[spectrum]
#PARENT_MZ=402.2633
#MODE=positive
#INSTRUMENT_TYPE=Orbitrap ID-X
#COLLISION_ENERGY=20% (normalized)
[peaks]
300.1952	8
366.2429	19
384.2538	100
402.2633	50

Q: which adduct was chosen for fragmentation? [M+H]+
Candidate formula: C24H35NO4
Write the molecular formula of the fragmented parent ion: C24H36NO4+
Fragment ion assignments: 384.2538 C24H34NO3+, 366.2429 C24H32NO2+, 300.1952 C19H26NO2+
Connectivity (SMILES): CC1=CC2C3C4OC(C)(CCC4O)C3CC(=O)C23C(=O)NC(CC(C)C)C3C1C
